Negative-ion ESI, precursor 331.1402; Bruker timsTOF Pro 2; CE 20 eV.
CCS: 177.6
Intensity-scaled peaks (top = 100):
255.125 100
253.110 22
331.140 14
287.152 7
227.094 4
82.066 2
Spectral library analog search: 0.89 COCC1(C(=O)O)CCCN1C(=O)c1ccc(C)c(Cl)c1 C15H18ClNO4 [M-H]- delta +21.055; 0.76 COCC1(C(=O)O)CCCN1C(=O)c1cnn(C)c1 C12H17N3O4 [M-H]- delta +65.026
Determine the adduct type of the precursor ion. [M-H]-
What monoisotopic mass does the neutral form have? 332.1485
Composition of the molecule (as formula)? C16H20N4O4
Any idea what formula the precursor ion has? C16H19N4O4-
Deduced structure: COCC1(C(=O)O)CCCN1C(=O)c1cnc2c(c1)c(C)nn2C
